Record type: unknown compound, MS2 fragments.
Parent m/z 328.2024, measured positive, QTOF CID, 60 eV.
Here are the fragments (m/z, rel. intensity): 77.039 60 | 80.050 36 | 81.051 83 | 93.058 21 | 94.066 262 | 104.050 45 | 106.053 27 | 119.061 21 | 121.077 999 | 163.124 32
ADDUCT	[M+H]+
NEUTRAL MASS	327.1947
PRECURSOR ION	C19H26N3O2+
FRAGMENTS	121.077 C7H9N2+, 104.050 C7H6N+, 94.066 C6H8N+, 80.050 C5H6N+, 77.039 C6H5+
DIAGNOSTIC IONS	77.039 = phenyl
FORMULA	C19H25N3O2
RDBE	9
GROUPS	amide; methoxy; benzene ring; pyrazole
SMILES	COc1ccc(CC(=O)NC2CCCc3cn(C(C)C)nc32)cc1
